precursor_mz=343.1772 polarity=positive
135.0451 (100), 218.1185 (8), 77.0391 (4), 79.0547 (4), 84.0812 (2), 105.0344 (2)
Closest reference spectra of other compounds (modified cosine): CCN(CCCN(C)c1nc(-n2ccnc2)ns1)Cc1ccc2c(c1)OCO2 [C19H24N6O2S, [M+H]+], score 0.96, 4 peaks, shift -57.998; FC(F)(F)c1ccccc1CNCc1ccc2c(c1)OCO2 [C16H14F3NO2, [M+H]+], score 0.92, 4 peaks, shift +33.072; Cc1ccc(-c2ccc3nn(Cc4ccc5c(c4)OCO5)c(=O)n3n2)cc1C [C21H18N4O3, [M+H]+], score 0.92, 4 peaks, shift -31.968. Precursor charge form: [M+H]+. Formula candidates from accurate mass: C10H24ClFN8O2 (+1.3 ppm), C18H22N4O3 (+2.1 ppm), C11H19FN10O2 (+6.7 ppm); 47 CHNOPSFCl formulas within 10 ppm. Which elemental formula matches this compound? C18H22N4O3. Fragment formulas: 218.1185 C13H16NO2+; 135.0451 C8H7O2+; 79.0547 C6H7+; 77.0391 C6H5+. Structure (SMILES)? n1(C2CCCN(Cc3cccc4c3OCO4)C2)ccc(C(=O)NC)n1. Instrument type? Bruker timsTOF Pro 2. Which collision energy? 40 eV. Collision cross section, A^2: 178.2.
